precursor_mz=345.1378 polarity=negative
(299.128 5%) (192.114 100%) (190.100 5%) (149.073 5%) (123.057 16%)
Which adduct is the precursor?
[M+HCOO]-
Which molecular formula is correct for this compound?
C13H18F2N4O2
Peak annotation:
192.114 C10H14N3O-, 123.057 C6H7N2O-
RDB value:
6
Enter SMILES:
COc1ccnc(N2CCN(C(=O)NCC(F)F)CC2)c1
Identify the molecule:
N-(2,2-difluoroethyl)-4-(4-methoxypyridin-2-yl)piperazine-1-carboxamide
MS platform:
Bruker timsTOF Pro 2
Collision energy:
40 eV
CCS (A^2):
178.3
